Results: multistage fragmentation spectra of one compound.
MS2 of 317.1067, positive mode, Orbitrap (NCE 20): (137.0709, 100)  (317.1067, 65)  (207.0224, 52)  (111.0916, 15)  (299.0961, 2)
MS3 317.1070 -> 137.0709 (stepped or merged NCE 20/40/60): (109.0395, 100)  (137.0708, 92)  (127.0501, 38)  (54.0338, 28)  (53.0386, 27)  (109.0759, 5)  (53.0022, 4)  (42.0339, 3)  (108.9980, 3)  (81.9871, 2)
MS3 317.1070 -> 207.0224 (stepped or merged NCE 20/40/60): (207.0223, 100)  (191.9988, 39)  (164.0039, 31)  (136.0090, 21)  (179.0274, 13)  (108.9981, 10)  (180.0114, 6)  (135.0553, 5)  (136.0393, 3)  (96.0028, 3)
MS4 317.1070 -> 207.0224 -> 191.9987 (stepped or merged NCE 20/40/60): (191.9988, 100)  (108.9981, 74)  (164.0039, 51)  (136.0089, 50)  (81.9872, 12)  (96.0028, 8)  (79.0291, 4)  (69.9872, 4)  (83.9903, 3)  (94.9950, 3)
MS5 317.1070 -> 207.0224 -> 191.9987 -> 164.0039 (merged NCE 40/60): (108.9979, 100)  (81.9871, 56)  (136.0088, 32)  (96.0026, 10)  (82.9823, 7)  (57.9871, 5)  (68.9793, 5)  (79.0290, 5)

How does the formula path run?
C15H17N4O2S+ -(C8H8N2OS)-> C7H9N2O+
C15H17N4O2S+ -(C6H10N2)-> C9H7N2O2S+ -(CH3)-> C8H4N2O2S+ -(CO)-> C7H4N2OS+
1. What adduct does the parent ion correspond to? [M+H]+
2. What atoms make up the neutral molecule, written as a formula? C15H16N4O2S
3. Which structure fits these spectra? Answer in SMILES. CCn1nc(C)cc1C(=O)Nc1nc2ccc(OC)cc2s1
4. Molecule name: 1-ethyl-N-(6-methoxy-1,3-benzothiazol-2-yl)-3-methyl-1H-pyrazole-5-carboxamide
